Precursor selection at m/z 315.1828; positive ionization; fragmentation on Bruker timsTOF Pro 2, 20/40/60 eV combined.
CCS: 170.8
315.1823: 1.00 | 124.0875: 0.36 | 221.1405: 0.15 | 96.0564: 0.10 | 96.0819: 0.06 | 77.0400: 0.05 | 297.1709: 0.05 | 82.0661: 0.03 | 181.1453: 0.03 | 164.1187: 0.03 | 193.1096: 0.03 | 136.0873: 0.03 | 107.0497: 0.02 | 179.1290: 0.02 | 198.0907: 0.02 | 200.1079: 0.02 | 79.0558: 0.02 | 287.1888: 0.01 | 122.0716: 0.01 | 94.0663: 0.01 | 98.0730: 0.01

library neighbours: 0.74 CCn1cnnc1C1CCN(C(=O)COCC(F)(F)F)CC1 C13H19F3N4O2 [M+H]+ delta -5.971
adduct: [M+H]+
neutral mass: 314.1743
candidate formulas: C12H25F3N4S (+1.0 ppm), C16H27ClN2O2 (-1.9 ppm), C17H22N4O2 (+4.0 ppm), C16H26O6 (+8.2 ppm), C14H28F2O3S (+8.9 ppm); 26 CHNOPSFCl formulas within 10 ppm
formula: C17H22N4O2
fragments: 221.1405 C11H17N4O+, 124.0875 C6H10N3+, 96.0564 C4H6N3+
smiles: C1CC(c2nncn2CC)CCN1C(=O)COc1ccccc1
